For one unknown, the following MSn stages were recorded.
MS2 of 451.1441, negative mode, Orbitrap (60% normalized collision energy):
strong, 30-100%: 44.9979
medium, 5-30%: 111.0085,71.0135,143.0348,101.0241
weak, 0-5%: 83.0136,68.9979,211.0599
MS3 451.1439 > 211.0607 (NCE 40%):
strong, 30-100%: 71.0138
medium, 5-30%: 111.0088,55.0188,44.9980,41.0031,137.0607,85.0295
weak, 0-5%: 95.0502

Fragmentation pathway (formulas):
C18H27O13- -(C8H16O8)-> C10H11O5-
{"adduct": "[M+HCOO]-", "formula": "C17H26O11", "class": "Prenol lipids / Terpene glycosides", "np_class": "Terpenoids / Monoterpenoids / Iridoids monoterpenoids", "smiles": "COC(=O)C1=COC(OC2OC(CO)C(O)C(O)C2O)C2C(C)C(O)C(O)C12", "name": "6beta-hydroxyloganin"}
